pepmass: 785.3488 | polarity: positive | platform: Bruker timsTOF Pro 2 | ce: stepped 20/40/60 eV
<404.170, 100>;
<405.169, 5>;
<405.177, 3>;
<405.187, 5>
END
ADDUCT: [2M+Na]+
FORMULA: C20H23N5O3
PRECURSOR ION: C40H46N10NaO6+
